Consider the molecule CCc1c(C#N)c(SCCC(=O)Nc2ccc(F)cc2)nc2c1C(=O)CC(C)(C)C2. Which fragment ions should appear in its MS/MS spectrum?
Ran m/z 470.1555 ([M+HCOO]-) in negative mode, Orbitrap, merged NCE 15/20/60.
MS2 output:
strong (>30%): 259.0899
medium (5-30%): 243.0590 [C13H11N2OS-] 424.1494 [C23H23FN3O2S-]
weak (<5%): 217.0795 [C12H13N2S-]
